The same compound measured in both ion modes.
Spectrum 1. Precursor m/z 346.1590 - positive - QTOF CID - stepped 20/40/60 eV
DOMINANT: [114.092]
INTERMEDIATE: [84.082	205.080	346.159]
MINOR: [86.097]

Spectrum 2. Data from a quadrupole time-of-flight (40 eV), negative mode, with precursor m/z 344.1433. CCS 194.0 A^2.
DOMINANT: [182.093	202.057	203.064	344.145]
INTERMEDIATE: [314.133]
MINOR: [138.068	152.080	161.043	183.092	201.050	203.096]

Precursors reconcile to 345.1517 from 346.1590 as [M+H]+; 345.1506 from 344.1433 as [M-H]-.
1. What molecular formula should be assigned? C18H23N3O2S
2. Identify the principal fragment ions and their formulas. from the [M-H]- precursor, 314.133 C17H20N3OS-, 203.064 C11H11N2S-, 202.057 C11H10N2S-
3. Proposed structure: CCc1ccc(-c2csc(NC(=O)C3COCCN3CC)n2)cc1
